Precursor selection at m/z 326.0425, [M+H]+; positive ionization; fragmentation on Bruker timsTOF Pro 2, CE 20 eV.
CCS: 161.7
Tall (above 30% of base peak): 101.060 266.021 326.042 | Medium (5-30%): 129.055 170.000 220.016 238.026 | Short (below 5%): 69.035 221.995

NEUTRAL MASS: 325.0344
FRAGMENTS: 266.021 C8H7F3N3O2S+; 129.055 C6H9O3+; 101.060 C5H9O2+; 69.035 C4H5O+
FORMULA: C10H10F3N3O4S
RDBE: 6
SMILES: COC(=O)C1CCC(C(=O)Nc2nnc(C(F)(F)F)s2)O1
